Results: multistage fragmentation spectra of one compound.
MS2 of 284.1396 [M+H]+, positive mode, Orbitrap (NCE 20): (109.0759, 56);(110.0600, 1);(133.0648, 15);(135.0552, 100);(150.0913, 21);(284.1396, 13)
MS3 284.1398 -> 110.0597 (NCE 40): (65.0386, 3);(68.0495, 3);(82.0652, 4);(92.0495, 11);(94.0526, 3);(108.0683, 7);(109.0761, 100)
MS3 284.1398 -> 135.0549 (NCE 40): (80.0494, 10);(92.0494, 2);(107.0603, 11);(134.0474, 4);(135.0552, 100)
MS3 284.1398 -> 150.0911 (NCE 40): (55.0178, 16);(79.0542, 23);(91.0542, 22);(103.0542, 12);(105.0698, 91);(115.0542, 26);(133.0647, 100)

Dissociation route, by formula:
C16H18N3O2+ -(C9H11NO)-> C7H7N2O+
C16H18N3O2+ -(C7H6N2O)-> C9H12NO+
FORMULA: C16H17N3O2
SMILES: c1cccc2c1C(NC(=O)Nc1ccncc1C)C(O)C2
